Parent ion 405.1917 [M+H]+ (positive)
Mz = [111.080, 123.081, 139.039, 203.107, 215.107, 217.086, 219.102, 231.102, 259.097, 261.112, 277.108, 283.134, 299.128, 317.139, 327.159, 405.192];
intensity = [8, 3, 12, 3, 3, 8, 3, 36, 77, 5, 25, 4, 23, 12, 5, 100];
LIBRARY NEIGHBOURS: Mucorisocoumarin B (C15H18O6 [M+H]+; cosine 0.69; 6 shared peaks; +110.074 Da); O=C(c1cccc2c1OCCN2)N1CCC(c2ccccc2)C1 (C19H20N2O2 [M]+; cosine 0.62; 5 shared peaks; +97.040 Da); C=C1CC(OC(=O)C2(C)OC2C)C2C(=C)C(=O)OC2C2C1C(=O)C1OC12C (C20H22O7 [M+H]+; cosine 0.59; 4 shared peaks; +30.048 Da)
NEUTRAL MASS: 404.1835
CANDIDATE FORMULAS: C13H22F2N10O3 (0.0 ppm), C23H24N4O3 (-1.0 ppm), C22H28O7 (+2.3 ppm); 57 CHNOPSFCl formulas within 5 ppm
FORMULA: C22H28O7
PRECURSOR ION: C22H29O7+
FRAGMENTS: 317.139 C18H21O5+; 299.128 C18H19O4+; 277.108 C15H17O5+; 259.097 C15H15O4+; 231.102 C14H15O3+; 217.086 C13H13O3+; 139.039 C7H7O3+; 111.080 C7H11O+
NP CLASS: Polyketides; Linear polyketides; Linear polyenes
NAME: Asteltoxin C
SMILES: COc1cc(=O)oc(C=CC=CC=CC2OC3OC(C)C(C)(O)C3(C)C2O)c1C
REPORTED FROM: Pochonia bulbillosa
INSTRUMENT: Orbitrap ID-X
COLLISION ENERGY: NCE 20
